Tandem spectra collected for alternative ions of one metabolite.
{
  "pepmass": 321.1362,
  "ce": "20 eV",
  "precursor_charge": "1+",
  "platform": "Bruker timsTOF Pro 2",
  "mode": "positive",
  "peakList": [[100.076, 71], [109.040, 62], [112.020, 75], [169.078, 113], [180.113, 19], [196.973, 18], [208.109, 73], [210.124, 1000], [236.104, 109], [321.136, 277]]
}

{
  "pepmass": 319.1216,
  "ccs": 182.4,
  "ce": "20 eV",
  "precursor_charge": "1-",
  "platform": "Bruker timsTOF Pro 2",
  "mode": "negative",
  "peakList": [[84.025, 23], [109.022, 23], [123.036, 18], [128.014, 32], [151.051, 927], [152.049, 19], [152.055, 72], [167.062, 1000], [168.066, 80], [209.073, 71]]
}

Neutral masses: 320.1289 from 321.1362 as [M+H]+; 320.1289 from 319.1216 as [M-H]-.
1. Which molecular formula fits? C15H17FN4O3
2. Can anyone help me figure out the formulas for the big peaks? from the [M+H]+ precursor, 236.104 C11H14N3O3+, 210.124 C10H16N3O2+, 169.078 C8H10FN2O+, 112.020 C5H3FNO+, 100.076 C5H10NO+
3. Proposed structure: CC1CN(C(=O)c2cc(F)c[nH]2)CC(c2nc(C3CC3)no2)O1
